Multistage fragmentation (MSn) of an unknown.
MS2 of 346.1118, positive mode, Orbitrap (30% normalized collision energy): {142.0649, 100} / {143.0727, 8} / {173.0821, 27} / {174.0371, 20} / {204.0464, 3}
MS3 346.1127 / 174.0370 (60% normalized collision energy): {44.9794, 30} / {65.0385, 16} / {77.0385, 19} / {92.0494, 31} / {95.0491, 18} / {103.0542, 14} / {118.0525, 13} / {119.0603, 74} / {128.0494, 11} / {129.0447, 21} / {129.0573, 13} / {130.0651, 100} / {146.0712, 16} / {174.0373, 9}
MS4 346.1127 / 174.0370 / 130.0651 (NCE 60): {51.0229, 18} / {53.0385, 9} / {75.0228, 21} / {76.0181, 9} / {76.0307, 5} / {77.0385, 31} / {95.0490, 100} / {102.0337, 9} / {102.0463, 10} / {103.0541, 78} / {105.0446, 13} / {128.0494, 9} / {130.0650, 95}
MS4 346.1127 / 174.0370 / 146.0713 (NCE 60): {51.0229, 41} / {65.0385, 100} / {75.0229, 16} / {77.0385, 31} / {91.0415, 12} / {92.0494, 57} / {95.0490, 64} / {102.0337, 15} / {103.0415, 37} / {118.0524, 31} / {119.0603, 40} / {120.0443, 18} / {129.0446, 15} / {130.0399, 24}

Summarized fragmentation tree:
C19H16N5S+, minus C9H8N4 gives C10H8NS+, minus CS gives C9H8N+
ADDUCT	[M+H]+
FORMULA	C19H15N5S
SMILES	Cn1c2ccccc2n2c(SCc3cnc4ccccc4c3)nnc12
